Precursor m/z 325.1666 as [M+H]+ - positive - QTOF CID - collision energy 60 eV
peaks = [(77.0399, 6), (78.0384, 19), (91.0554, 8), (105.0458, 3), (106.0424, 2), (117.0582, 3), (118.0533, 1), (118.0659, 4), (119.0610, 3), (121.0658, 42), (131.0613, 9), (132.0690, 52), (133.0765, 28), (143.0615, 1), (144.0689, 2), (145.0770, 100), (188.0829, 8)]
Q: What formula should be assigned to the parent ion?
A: C18H21N4O2+
Q: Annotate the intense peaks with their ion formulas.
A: 145.0770 C9H9N2+; 132.0690 C8H8N2+; 121.0658 C8H9O+
Q: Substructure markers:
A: 121.0658 = methoxybenzyl, 91.0554 = benzyl/tropylium, 77.0399 = phenyl
Q: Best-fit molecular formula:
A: C18H20N4O2
Q: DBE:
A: 11
Q: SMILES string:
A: COc1ccc(CNC(=O)NCCc2cn3ccccc3n2)cc1
Q: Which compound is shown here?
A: 3-(2-{imidazo[1,2-a]pyridin-2-yl}ethyl)-1-[(4-methoxyphenyl)methyl]urea
